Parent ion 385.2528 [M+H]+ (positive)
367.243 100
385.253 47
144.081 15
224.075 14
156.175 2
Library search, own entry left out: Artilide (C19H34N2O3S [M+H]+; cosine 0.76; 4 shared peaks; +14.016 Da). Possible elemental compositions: C20H36N2O3S (+2.2 ppm), C16H36N2O8 (-4.3 ppm), C15H37ClN6OS (+4.5 ppm), C20H36F4S (-4.8 ppm); 23 CHNOPSFCl formulas within 5 ppm. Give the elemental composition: C20H36N2O3S. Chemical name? Ibutilide. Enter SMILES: CCCCCCCN(CC)CCCC(O)c1ccc(NS(C)(=O)=O)cc1. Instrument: Orbitrap ID-X. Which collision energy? 20% (normalized).
